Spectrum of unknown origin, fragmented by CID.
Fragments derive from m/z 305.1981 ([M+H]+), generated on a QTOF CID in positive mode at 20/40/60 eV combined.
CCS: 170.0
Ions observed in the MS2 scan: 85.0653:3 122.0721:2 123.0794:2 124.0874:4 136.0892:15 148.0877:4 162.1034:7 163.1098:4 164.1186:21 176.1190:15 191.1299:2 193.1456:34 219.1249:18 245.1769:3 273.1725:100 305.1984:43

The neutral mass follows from [M+H]+ as 305.1981 - 1.0073 = 304.1908 Da.
My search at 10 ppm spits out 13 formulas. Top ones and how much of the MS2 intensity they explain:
C14H29N2O3P -2.5 ppm, 98%
C16H24N4O2 +3.0 ppm, 100%
C9H21FN10O +8.0 ppm, 100%
Candidate C16H24N4O2 preferred (+3.0 ppm, RDBE 7); candidates such as C9H21FN10O achieve the same coverage only with more heteroatom kinds.
Annotated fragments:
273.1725 C15H21N4O+, loss of methanol (CH4O)
219.1249 C11H15N4O+, loss of C5H10O
193.1456 C10H17N4+, loss of C6H8O2
176.1190 C10H14N3+, loss of C6H11NO2
164.1186 C9H14N3+, loss of C7H11NO2
Compound: COC(C(=O)N1CCCC(c2nnc3n2CCC3)C1)C1CC1; Formula: C16H24N4O2
